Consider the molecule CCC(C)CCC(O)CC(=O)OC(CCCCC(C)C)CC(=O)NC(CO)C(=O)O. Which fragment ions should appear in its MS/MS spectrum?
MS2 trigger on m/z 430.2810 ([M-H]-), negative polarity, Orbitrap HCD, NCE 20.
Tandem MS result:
159.103	8 = C8H15O3-
173.118	12 = C9H17O3-
226.144	7 = C12H20NO3-
240.160	5 = C13H22NO3-
242.139	10 = C12H20NO4-
256.154	100 = C13H22NO4-
270.170	70 = C14H24NO4-
274.165	2 = C13H24NO5-
316.174	2 = C15H26NO6-
412.268	3 = C22H38NO6-
430.279	55 = C22H40NO7-
